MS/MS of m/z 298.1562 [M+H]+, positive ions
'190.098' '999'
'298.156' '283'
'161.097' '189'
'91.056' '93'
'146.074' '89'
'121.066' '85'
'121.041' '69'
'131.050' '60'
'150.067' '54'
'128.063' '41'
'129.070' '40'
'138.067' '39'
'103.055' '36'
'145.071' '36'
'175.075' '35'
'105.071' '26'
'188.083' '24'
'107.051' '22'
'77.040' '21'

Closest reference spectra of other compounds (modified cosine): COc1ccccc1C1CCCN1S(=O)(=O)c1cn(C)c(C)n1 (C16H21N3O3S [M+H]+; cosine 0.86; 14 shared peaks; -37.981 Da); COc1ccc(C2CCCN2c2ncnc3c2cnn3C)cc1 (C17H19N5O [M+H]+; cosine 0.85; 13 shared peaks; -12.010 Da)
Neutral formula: C17H19N3O2
Precursor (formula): C17H20N3O2+
Identify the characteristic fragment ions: 91.056 = benzyl/tropylium
Q: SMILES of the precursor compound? COc1ccc(C2CCCN2c2cc(C(N)=O)ccn2)cc1
Which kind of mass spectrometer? Bruker timsTOF Pro 2
Collision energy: stepped 20/40/60 eV
